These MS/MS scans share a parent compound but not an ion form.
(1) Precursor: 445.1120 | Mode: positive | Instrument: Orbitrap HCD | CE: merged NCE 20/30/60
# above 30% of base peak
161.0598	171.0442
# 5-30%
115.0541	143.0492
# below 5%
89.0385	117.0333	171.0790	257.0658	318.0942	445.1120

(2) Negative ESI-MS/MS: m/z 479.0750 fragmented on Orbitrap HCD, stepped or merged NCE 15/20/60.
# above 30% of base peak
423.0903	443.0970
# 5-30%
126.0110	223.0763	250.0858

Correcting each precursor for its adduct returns 444.1047 from 445.1120 as [M+H]+; 444.1056 from 479.0750 as [M+Cl]-.
1. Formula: C23H19ClF2N2O3
2. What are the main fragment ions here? from the [M+Cl]- precursor, 443.0970 C23H18ClF2N2O3-, 423.0903 C23H17ClFN2O3-, 223.0763 C15H11O2-, 126.0110 C6H5ClN-
3. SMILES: O=C(Nc1ccc(Cl)cc1)C1CN(C(=O)c2cccc(-c3ccco3)c2)CC(F)(F)C1
